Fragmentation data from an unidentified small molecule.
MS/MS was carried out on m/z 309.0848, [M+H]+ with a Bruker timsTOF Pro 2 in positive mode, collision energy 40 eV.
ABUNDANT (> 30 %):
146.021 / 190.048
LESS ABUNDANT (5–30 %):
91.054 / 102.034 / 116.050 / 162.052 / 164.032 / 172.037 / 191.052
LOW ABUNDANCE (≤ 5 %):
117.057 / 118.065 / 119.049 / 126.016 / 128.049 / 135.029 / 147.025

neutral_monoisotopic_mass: 308.0773
Precursor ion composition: C15H12F3N2O2+
Major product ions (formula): 190.048 C8H7F3NO+; 172.037 C8H5F3N+; 164.032 C6H5F3NO+; 162.052 C7H7F3N+; 146.021 C6H3F3N+; 116.050 C8H6N+; 102.034 C7H4N+; 91.054 C7H7+
Annotation, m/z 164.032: C6H5F3NO+
What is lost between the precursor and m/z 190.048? C7H5NO
Determine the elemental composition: C15H11F3N2O2
Rings/DBs: 10
What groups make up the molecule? nitrile, benzene ring, pyridine, trifluoromethyl
Report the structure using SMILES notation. O(CCn1cc(C(F)(F)F)ccc1=O)c1ccc(C#N)cc1
Compound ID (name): 4-{2-[2-oxo-5-(trifluoromethyl)-1,2-dihydropyridin-1-yl]ethoxy}benzonitrile
